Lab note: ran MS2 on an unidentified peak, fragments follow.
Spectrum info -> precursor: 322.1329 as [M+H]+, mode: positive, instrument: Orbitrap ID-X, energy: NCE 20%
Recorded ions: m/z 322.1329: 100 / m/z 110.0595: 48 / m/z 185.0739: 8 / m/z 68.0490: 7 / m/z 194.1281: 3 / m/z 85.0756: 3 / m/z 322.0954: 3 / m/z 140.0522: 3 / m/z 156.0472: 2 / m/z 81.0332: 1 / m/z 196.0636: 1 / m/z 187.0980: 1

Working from [M+H]+: M = 322.1329 - 1.0073 = 321.1256 Da.
Formula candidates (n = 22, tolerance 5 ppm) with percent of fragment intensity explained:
C13H21ClFN3O3 +0.2 ppm, 93%
C12H21FN3O4P +0.8 ppm, 94%
C14H19N5O2S -1.0 ppm, 100%
C11H17F2N5O4 +2.4 ppm, 84%
C11H20FN5O3S -4.6 ppm, 100%
Result: C14H19N5O2S (-1.0 ppm, RDBE 8). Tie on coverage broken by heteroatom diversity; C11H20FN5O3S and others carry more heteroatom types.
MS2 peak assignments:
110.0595 C6H8NO+, loss of C8H12N4OS
68.0490 C4H6N+, loss of C10H14N4O2S
Give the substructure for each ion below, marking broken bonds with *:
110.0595 *Cc1c(C)noc1C
Note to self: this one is Cc1nnsc1C(=O)N1CCN(Cc2c(C)noc2C)CC1, C14H19N5O2S.
